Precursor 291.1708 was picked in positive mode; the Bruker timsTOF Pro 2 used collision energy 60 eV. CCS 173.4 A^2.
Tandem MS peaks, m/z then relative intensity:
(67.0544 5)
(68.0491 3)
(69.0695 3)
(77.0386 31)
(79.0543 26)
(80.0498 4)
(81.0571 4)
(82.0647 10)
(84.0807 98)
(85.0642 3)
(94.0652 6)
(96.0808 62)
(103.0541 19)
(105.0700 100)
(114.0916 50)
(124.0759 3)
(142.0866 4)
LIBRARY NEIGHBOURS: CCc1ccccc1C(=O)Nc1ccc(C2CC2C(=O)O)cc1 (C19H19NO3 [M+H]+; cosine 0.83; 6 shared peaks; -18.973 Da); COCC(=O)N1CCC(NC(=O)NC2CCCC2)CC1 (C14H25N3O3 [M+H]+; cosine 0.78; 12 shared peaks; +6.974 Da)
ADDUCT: [M+H]+
FORMULA: C16H22N2O3
FRAGMENTS: 114.0916 C6H12NO+; 105.0700 C8H9+; 96.0808 C6H10N+; 84.0807 C5H10N+; 77.0386 C6H5+
GROUPS: carboxylic acid; amide; tertiary amine; benzene ring; pyrrolidine
SMILES: Cc1ccccc1CNC(=O)CN1CCCC1(C)C(=O)O
